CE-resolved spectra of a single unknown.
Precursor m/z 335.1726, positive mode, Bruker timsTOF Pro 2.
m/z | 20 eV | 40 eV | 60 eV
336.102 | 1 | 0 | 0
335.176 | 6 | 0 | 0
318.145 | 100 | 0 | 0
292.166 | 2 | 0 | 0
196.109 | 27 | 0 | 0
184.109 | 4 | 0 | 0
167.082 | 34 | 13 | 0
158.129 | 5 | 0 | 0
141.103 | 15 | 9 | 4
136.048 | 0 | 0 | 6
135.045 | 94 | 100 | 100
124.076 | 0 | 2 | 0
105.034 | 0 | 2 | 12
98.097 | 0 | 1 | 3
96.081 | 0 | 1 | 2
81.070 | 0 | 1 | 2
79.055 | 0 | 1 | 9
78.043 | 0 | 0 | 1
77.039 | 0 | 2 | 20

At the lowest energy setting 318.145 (C16H20N3O4+) is the base peak; at the highest, 135.045 (C8H7O2+) is.
Selected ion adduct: [M+H]+. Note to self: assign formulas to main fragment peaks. 318.145 C16H20N3O4+; 196.109 C9H14N3O2+; 167.082 C8H11N2O2+; 141.103 C7H13N2O+; 135.045 C8H7O2+; 105.034 C7H5O+; 77.039 C6H5+. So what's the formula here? C16H22N4O4. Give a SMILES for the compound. O1COc2cc(CNC(=O)N3CCCC(CNC(N)=O)C3)ccc21.
